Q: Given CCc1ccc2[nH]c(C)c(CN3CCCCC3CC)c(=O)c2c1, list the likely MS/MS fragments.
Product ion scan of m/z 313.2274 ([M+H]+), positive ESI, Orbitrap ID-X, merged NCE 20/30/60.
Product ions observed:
mz,intensity
55.054,4
69.069,6
114.127,43
119.049,3
172.112,5
185.083,9
200.107,100
313.228,13
